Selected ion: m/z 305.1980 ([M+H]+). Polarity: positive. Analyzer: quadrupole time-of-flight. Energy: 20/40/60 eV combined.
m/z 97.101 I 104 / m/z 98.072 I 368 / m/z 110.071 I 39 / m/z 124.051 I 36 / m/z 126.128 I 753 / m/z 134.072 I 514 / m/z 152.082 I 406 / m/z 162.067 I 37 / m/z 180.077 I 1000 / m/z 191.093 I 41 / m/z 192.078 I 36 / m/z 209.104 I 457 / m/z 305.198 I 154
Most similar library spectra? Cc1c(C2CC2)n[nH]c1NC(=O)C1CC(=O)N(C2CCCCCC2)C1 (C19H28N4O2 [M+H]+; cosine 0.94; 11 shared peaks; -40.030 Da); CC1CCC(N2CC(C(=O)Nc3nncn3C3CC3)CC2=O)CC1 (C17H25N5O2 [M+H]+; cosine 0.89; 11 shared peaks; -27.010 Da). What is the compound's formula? C16H24N4O2. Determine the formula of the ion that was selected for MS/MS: C16H25N4O2+. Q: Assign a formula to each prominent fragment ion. 209.104 C9H13N4O2+, 180.077 C8H10N3O2+, 152.082 C7H10N3O+, 134.072 C7H8N3+, 126.128 C8H16N+. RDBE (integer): 7. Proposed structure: Cc1cc(NC(=O)C2CC(=O)N(C3CCCCCC3)C2)[nH]n1. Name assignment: 1-cycloheptyl-N-(3-methyl-1H-pyrazol-5-yl)-5-oxopyrrolidine-3-carboxamide.
